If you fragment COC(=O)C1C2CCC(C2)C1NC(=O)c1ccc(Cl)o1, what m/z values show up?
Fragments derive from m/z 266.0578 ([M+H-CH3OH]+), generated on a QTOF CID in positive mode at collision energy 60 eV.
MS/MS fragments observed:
m/z 65.0391 = 48 C5H5+ / 72.9843 = 24 C3H2Cl+ / 77.0391 = 28 C6H5+ / 91.0548 = 20 C7H7+ / 93.0340 = 100 C6H5O+ / 93.0703 = 4 C7H9+ / 100.9796 = 5 C4H2ClO+ / 121.0652 = 17 C8H9O+ / 128.9742 = 38 C5H2ClO2+.
CCS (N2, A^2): 155.9
